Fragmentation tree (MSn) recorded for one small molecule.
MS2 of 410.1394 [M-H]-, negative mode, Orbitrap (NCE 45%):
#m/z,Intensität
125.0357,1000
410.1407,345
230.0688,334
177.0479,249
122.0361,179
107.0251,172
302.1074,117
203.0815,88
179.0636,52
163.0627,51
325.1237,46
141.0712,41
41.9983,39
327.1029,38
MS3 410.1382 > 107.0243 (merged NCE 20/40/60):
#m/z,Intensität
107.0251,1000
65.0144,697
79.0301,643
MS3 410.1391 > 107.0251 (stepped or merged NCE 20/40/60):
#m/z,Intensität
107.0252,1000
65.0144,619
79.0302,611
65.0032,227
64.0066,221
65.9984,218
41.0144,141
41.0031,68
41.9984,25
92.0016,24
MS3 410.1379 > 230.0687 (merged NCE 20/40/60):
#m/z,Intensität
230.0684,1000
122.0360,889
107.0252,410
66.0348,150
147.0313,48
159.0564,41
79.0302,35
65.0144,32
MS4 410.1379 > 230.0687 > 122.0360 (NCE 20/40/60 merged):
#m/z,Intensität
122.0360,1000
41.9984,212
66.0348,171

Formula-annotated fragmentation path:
C21H21ClN5O2- -(C16H18ClN3O)-> C5H3N2O-
C21H21ClN5O2- -(C16H18ClN3O)-> C5H3N2O-
C21H21ClN5O2- -(C11H13Cl)-> C10H8N5O2- -(C5H4N2O)-> C5H4N3O-
What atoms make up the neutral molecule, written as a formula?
C21H22ClN5O2
Deduced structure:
Cc1cc(NC(=O)C2(c3ccc(Cl)cc3)CCCC2)n(-c2nc(=O)cc(C)[nH]2)n1
